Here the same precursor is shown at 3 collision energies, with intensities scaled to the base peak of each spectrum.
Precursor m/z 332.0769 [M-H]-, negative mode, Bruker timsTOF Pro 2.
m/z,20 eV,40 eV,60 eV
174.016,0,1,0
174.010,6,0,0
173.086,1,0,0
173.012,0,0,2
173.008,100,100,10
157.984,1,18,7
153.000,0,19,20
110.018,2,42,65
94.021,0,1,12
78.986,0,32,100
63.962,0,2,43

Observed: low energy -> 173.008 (C7H6FO2S-) base peak; high energy -> 78.986 (CH3O2S-) base peak.
FORMULA: C17H16FNO3S
SMILES: CS(=O)(=O)c1ccc(F)c(C(=O)NCC2Cc3ccccc32)c1
NAME: N-({bicyclo[4.2.0]octa-1,3,5-trien-7-yl}methyl)-2-fluoro-5-methanesulfonylbenzamide
